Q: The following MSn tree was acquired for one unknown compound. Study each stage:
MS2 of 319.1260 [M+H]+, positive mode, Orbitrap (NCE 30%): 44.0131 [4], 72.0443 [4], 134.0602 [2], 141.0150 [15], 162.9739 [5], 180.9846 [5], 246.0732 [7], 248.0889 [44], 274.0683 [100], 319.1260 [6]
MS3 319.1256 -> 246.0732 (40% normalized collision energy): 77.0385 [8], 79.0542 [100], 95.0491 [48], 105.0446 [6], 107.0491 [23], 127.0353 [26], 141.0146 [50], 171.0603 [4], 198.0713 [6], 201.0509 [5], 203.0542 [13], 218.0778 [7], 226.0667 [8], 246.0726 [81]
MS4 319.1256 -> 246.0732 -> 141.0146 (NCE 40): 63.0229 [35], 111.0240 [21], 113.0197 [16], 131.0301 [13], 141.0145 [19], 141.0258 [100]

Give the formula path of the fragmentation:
C17H17F2N2O2+ -(C3H7NO)-> C14H10F2NO+ -(C7H7N)-> C7H3F2O+
Question: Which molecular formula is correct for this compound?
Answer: C17H16F2N2O2
Question: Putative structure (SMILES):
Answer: CCNC(=O)c1ccc(C)c(NC(=O)c2cccc(F)c2F)c1
